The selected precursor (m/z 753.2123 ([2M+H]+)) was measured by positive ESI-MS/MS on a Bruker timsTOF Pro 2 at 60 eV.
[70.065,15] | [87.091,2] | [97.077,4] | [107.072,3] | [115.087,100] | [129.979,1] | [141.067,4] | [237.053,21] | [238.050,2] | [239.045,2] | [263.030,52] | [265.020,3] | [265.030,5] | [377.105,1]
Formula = C17H20N4O2S2
Precursor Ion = C34H41N8O4S4+
Fragments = 141.067 C6H9N2O2+, 115.087 C5H11N2O+, 97.077 C5H9N2+, 70.065 C4H8N+
Smiles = c1(Sc2nc(C)cs2)ccc(NC(=O)NC2CCCNC2=O)c(C)c1
Name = 3-{2-methyl-4-[(4-methyl-1,3-thiazol-2-yl)sulfanyl]phenyl}-1-(2-oxopiperidin-3-yl)urea
